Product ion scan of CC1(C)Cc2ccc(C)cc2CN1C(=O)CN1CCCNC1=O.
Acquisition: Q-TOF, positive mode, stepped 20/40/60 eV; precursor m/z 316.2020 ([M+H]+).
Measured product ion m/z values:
|m/e|norm. int.|
|:-:|:-:|
|105.0709|30|
|113.0721|999|
|129.0705|36|
|131.0865|40|
|141.0670|813|
|144.0943|40|
|159.1179|218|
|176.1441|377|
CCS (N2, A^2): 269.3
